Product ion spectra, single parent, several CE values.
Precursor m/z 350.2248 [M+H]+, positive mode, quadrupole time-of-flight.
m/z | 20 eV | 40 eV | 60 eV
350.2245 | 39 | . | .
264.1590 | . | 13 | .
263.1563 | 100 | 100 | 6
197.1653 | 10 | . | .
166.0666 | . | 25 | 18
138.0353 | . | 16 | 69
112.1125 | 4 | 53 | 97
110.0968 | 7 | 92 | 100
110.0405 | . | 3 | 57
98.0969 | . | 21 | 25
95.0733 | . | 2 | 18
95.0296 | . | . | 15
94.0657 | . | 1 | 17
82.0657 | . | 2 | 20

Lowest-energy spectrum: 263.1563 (C15H20FN2O+) on top. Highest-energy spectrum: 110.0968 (C7H12N+) on top.
fragments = 263.1563 C15H20FN2O+, 197.1653 C11H21N2O+, 166.0666 C9H9FNO+, 138.0353 C7H5FNO+, 112.1125 C7H14N+, 110.0968 C7H12N+, 110.0405 C6H5FN+, 98.0969 C6H12N+
formula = C19H28FN3O2
smiles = O=C(CCN1CCC(CN2CCOCC2)CC1)Nc1cccc(F)c1
